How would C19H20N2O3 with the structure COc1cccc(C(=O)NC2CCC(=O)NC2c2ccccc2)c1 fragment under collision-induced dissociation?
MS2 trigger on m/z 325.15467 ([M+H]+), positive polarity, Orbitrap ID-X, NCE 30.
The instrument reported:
STRONG: 135.04381 [C8H7O2+]; 173.10731 [C11H13N2+]
MEDIUM: 129.06961 [C10H9+]; 174.09137 [C11H12NO+]
WEAK: 125.05945; 152.07051 [C8H10NO2+]; 175.07535 [C11H11O2+]
